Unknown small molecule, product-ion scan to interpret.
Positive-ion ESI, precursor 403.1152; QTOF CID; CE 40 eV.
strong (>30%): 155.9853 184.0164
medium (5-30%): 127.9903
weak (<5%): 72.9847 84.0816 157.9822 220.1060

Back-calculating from [M+H]+, 403.1152 - 1.0073 yields a neutral mass of 402.1079 Da.
Formula: C17H18ClF3N4O2, +2.2 ppm, RDBE 9 (one of 199 candidates at 10 ppm).
Diagnostic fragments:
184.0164 C8H7ClNO2+, loss of C9H12F3N3
155.9853 C6H3ClNO2+, loss of C11H16F3N3
127.9903 C5H3ClNO+, loss of C12H16F3N3O
Name: 3-chloro-2-ethoxy-5-{3-[3-(trifluoromethyl)-1H-pyrazol-1-yl]piperidine-1-carbonyl}pyridine; Formula: C17H18ClF3N4O2; SMILES: c1(Cl)cc(C(=O)N2CCCC(n3ccc(C(F)(F)F)n3)C2)cnc1OCC
